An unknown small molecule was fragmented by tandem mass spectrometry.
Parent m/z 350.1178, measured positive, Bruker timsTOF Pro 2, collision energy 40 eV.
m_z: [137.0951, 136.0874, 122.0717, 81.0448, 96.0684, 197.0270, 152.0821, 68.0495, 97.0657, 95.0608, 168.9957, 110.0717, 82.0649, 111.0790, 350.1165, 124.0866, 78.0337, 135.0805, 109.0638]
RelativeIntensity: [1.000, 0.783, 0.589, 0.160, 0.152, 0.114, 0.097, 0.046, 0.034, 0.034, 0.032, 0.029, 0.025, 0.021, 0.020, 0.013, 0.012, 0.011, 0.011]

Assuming [M+H]+, subtracting the adduct gives 350.1178 - 1.0073 = 349.1105 Da for the neutral.
formula_candidates=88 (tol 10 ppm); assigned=C16H19N3O4S; error=+2.6 ppm; rdbe=9
Fragment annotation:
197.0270 C9H9O3S+, loss of C7H11N3O
168.9957 C7H5O3S+, loss of C9H15N3O
136.0874 C7H10N3+, loss of C9H10O4S
122.0717 C6H8N3+, loss of C10H12O4S
81.0448 C4H5N2+, loss of C12H15NO4S
Fragment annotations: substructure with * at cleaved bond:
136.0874 *Cc1nnc(C2CC2)n1C
122.0717 *c1nnc(C2CC2)n1C
Formula C16H19N3O4S - structure Cn1c(CS(=O)(=O)c2ccc3c(c2)OCCCO3)nnc1C1CC1.
